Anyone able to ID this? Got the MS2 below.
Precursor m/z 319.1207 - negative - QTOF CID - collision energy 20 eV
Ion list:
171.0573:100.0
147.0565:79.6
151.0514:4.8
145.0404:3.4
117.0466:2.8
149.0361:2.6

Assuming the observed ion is [M-H]-, M is 319.1207 + 1.0073 = 320.1280 Da.
Formula: C15H17FN4O3, -1.5 ppm, RDBE 9 (one of 50 candidates at 10 ppm).
The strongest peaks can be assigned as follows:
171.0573 C7H8FN2O2-, loss of C8H8N2O
151.0514 C7H7N2O2-, loss of C8H9FN2O
147.0565 C8H7N2O-, loss of C7H9FN2O2
145.0404 C8H5N2O-, loss of C7H11FN2O2
Bond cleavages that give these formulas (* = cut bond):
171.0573 *C(=O)CN1CC(F)CC1C(N)=O
151.0514 *C(=O)CN1CC(*)CC1C(N)=O
147.0565 *N1CC(=O)Nc2ccccc21
145.0404 *N1CC(=O)Nc2ccccc21
Identification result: (2S,4R)-4-fluoro-1-[2-oxo-2-(3-oxo-1,2,3,4-tetrahydroquinoxalin-1-yl)ethyl]pyrrolidine-2-carboxamide (C15H17FN4O3) with SMILES NC(=O)C1CC(F)CN1CC(=O)N1CC(=O)Nc2ccccc21.
